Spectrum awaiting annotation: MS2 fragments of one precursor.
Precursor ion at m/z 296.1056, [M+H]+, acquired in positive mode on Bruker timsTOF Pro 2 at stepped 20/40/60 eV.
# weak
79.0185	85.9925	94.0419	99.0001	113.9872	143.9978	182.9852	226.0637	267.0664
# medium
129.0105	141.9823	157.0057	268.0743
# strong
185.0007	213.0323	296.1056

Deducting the [M+H]+ adduct from the precursor gives 296.1056 - 1.0073 = 295.0983 Da.
36 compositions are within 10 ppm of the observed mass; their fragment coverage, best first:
C15H18ClNO3 +2.7 ppm, 100%
C14H18NO4P +3.3 ppm, 98%
C8H18ClN7OS +0.4 ppm, 96%
C10H15F2N3O5 +1.2 ppm, 94%
C13H20ClF2NS +3.5 ppm, 81%
Product-ion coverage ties C15H18ClNO3 with C14H18NO4P; formula assigned as C15H18ClNO3 (+2.7 ppm, RDBE 7).
Formulas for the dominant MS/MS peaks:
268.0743 C13H15ClNO3+, loss of ethylene (C2H4)
213.0323 C10H10ClO3+, loss of C5H9N
185.0007 C8H6ClO3+, loss of C7H13N
157.0057 C7H6ClO2+, loss of C8H13NO
129.0105 C6H6ClO+, loss of C9H13NO2
Substructure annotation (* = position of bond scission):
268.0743 *Oc1c(Cl)cc(C(=O)NCCC#CC)cc1OC
213.0323 *C(=O)c1cc(Cl)c(OCC)c(OC)c1
185.0007 *Oc1c(Cl)cc(C(*)=O)cc1OC
157.0057 *Oc1c(Cl)cc(*)cc1OC
Our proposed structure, C(C)#CCCNC(=O)c1cc(Cl)c(OCC)c(OC)c1, matches the formula C15H18ClNO3.
